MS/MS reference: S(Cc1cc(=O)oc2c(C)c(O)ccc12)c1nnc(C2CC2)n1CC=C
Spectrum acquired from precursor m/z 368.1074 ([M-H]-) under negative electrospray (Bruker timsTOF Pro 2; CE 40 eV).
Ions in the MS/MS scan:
139.0212:30 140.0288:4 159.0454:6 160.0529:87 180.0603:27 188.0475:100 200.0350:4 294.0883:2 299.0742:9 327.0713:3
